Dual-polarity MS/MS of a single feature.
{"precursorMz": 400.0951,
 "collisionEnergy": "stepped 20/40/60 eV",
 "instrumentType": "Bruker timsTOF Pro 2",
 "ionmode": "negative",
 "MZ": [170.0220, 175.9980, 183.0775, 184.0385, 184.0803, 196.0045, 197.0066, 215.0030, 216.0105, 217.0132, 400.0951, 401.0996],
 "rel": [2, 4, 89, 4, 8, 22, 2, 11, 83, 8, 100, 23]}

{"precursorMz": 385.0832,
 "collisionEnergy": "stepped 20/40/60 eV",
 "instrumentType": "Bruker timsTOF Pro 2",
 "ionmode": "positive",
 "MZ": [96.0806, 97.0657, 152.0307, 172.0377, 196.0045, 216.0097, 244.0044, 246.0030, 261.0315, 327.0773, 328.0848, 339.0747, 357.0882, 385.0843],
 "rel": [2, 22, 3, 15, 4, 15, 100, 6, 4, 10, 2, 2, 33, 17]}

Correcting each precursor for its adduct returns 401.1024 from 400.0951 as [M-H]-, 401.1025 from 385.0832 as [M+H-NH3]+.
1. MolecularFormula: C17H18F3N3O3S
2. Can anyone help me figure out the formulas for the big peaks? from the [M-H]- precursor, 183.0775 C8H11N2O3-, 175.9980 C9H3FNS-
3. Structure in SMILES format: C(=O)(NCC1(C(N)=O)CCOCC1)c1sc2nc(C(F)(F)F)ccc2c1C
